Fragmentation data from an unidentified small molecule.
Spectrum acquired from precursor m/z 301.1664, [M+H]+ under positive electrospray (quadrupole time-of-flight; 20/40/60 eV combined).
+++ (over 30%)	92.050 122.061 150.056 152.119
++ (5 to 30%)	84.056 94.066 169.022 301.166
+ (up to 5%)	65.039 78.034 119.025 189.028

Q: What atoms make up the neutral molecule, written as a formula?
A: C16H20N4O2
Q: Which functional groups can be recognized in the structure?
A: amide, pyridine, pyrazole
Q: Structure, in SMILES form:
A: Cc1cccn(CC(=O)Nc2ccnn2C2CCCC2)c1=O
